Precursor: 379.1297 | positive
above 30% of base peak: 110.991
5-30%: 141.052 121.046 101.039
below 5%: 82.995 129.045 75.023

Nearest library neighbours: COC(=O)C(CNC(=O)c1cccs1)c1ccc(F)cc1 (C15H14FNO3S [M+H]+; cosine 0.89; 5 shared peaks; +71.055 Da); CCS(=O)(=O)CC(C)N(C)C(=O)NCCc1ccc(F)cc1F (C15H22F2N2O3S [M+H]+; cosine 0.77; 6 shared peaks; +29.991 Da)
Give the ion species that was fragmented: [M+H]+
Formula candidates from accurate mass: C19H20F2N2O2S (+2.8 ppm), C16H24F2N2O2S2 (-6.1 ppm), C26H18O3 (-8.4 ppm); 140 CHNOPSFCl formulas within 10 ppm
From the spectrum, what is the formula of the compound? C19H20F2N2O2S
Ion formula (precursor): C19H21F2N2O2S+
Annotation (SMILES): c1cc(F)cc(F)c1C(C)NC(=O)C1CCCN(C(=O)c2cccs2)C1
Which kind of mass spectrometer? Bruker timsTOF Pro 2
Energy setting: 60 eV
Collision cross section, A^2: 187.4
